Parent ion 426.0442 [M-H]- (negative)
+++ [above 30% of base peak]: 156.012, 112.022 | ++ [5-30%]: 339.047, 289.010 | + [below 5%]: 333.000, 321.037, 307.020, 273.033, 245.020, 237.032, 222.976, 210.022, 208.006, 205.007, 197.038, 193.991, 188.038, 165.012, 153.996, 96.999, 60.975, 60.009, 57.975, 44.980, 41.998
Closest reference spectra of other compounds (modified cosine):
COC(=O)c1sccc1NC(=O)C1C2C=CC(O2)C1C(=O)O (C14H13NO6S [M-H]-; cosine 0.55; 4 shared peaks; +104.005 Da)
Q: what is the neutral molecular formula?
C16H17N3O7S2
How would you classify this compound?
Beta lactams
Top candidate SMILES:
COC1(NC(=O)Cc2cccs2)C(=O)N2C(C(=O)O)=C(COC(N)=O)CSC21
Title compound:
cefoxitin
Instrument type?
Orbitrap ID-X
Energy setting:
15% (normalized)
